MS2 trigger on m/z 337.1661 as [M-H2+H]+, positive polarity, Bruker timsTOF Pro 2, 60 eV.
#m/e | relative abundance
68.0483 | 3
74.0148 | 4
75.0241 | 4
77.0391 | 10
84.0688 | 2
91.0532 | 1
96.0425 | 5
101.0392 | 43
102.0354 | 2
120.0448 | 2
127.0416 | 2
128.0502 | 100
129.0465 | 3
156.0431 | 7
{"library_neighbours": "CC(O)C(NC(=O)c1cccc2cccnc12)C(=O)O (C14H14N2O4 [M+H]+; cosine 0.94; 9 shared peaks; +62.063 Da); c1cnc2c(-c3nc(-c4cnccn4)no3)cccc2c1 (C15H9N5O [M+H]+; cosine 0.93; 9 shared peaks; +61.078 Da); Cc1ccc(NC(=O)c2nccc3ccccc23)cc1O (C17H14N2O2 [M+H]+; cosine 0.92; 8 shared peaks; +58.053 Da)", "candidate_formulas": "C10H24FN8O2P (+0.3 ppm), C19H22N4O2 (+0.6 ppm), C9H20F2N10O2 (+1.8 ppm), C14H22F4N4O (+4.4 ppm), C16H32ClO3P (-9.7 ppm); 37 CHNOPSFCl formulas within 10 ppm", "formula": "C19H22N4O2", "fragments": "128.0502 C9H6N+; 101.0392 C8H5+; 77.0391 C6H5+", "groups": "amide; tertiary amine; nitrile; benzene ring; piperazine", "smiles": "N1(C(=O)CCc2ccc(C#N)cc2)CCN(Cc2cc(C)no2)CC1", "name": "4-(3-{4-[(3-methyl-1,2-oxazol-5-yl)methyl]piperazin-1-yl}-3-oxopropyl)benzonitrile"}
